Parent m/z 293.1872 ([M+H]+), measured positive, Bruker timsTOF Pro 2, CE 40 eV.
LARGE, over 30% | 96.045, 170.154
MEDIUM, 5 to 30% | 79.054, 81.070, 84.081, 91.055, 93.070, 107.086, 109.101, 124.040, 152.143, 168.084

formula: C16H24N2O3
smiles: Cc1cc(CC(=O)N2CCCC(C3CCOCC3)C2)no1
